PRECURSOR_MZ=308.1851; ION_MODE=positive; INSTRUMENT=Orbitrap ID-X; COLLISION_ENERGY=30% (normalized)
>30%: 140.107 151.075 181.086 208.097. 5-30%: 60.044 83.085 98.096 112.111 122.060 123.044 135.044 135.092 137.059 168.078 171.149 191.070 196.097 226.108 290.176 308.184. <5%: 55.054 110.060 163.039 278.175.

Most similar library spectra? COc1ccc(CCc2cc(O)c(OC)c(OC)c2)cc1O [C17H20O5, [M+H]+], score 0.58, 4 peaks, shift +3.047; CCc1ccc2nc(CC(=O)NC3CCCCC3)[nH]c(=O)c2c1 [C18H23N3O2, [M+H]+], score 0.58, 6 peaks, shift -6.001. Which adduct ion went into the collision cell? [M+H]+. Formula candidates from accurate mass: C12H26ClN5O2 (+1.0 ppm), C17H25NO4 (-1.7 ppm), C10H22FN7O3 (+3.3 ppm), C10H25N7O2S (-4.0 ppm); 7 CHNOPSFCl formulas within 5 ppm. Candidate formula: C17H25NO4. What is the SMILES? CCOc1cc(CO)ccc1OCC(=O)NC1CCCCC1.
